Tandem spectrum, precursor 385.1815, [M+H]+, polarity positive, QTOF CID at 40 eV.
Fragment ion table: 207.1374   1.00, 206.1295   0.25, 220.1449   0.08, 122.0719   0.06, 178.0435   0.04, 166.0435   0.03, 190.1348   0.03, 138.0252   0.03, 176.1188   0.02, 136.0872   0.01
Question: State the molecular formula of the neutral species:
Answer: C19H24N6OS
Question: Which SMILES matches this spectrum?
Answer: Cn1cc(-c2csc(CNc3ccc(N4CCC(CO)CC4)cn3)n2)cn1
